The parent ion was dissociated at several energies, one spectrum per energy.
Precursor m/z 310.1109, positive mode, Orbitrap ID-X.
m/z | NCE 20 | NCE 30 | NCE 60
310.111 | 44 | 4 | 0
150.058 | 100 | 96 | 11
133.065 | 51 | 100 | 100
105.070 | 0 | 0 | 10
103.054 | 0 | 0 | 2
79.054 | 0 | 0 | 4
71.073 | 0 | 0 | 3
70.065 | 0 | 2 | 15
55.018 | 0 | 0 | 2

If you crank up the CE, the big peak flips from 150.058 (C5H12NO2S+) to 133.065 (C9H9O+).
1. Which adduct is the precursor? [M+H]+
2. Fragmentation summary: 150.058 C5H12NO2S+; 133.065 C9H9O+; 70.065 C4H8N+
3. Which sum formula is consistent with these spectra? C15H19NO4S
4. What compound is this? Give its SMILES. CS(=O)(=O)C1CCN(C(=O)Cc2ccc3c(c2)CCO3)C1
